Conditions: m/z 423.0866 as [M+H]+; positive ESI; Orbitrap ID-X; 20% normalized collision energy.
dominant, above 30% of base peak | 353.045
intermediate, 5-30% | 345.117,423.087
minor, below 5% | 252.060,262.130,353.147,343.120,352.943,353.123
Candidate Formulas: C20H20Cl2N2O4 (-1.6 ppm), C10H19F5N2O8S (+2.6 ppm), C12H16F6N6S2 (+2.6 ppm), C16H16Cl2N8O2 (+4.7 ppm); 147 CHNOPSFCl formulas within 5 ppm
Formula: C20H20Cl2N2O4
Smiles: O(CC(=O)Nc1ccc2c(c1)OCC(C)(C)C(=O)N2C)c1ccc(Cl)cc1Cl
